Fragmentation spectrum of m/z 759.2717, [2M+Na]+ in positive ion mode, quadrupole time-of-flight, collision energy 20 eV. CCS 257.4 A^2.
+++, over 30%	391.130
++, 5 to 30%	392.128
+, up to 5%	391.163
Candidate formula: C20H21ClN4O
Formula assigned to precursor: C40H42Cl2N8NaO2+
